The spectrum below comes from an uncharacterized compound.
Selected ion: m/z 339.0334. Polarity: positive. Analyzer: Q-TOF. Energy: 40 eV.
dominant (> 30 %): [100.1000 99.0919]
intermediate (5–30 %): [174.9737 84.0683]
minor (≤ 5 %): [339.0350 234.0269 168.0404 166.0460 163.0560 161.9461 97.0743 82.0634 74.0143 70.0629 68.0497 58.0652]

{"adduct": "[M+H]+", "neutral_mass": "338.0259", "fragments": "100.1000 C5H12N2+; 99.0919 C5H11N2+; 84.0683 C4H8N2+", "formula": "C12H16Cl2N2O3S", "smiles": "C1CN(S(=O)(=O)c2cc(Cl)c(OC)cc2Cl)CCN1C"}
